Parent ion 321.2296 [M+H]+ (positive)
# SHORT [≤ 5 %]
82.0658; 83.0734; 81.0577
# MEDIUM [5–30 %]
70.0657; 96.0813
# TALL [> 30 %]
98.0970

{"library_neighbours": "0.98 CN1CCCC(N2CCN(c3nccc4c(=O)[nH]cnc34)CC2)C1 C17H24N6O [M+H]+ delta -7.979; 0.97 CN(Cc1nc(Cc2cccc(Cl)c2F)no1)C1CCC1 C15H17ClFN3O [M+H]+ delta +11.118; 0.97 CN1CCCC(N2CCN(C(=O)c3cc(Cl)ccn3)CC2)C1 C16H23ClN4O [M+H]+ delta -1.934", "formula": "C17H28N4O2", "fragments": "98.0970 C6H12N+, 96.0813 C6H10N+, 70.0657 C4H8N+", "groups": "amide, tertiary amine, piperidine, piperazine", "smiles": "CC(C)c1cc(C(=O)N2CCN(C3CCCN(C)C3)CC2)no1", "instrument": "Bruker timsTOF Pro 2", "collision_energy": "60 eV"}
